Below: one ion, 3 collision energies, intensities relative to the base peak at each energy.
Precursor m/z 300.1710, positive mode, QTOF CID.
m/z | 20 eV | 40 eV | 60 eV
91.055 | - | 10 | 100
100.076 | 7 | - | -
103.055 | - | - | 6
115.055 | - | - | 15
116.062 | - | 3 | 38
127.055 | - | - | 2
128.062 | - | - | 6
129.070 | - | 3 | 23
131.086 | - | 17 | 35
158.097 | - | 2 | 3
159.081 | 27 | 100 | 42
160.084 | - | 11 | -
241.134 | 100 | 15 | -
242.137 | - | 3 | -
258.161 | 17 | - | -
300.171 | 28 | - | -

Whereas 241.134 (C15H17N2O+) is the most intense fragment under gentle conditions, 91.055 (C7H7+) prevails under harsh ones.
- Note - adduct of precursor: [M+H]+
- Assigned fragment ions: 258.161 C15H20N3O+, 241.134 C15H17N2O+, 131.086 C10H11+, 129.070 C10H9+, 116.062 C9H8+, 115.055 C9H7+, 91.055 C7H7+
- Determine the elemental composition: C17H21N3O2
- Assigned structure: CC(=O)NC(C)(C)c1noc(-c2ccc3c(c2)CCCC3)n1
- Which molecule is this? N-{2-[5-(5,6,7,8-tetrahydronaphthalen-2-yl)-1,2,4-oxadiazol-3-yl]propan-2-yl}acetamide
